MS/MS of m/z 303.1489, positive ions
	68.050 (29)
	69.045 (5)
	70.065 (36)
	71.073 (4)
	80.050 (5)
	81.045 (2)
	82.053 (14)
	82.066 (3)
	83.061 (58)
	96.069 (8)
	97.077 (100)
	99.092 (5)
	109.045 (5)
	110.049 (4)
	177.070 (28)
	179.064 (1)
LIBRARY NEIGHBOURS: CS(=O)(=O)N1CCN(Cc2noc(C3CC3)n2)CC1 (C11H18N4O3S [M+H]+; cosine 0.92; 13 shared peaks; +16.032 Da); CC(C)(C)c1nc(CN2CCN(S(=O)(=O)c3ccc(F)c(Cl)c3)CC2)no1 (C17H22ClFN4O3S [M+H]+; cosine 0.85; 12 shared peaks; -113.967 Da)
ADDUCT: [M+H]+
FORMULA: C12H22N4O3S
PRECURSOR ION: C12H23N4O3S+
SMILES: CC(C)(C)c1nc(CN2CCN(S(C)(=O)=O)CC2)no1
INSTRUMENT: Bruker timsTOF Pro 2
COLLISION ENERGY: 60 eV
CCS: 172.9
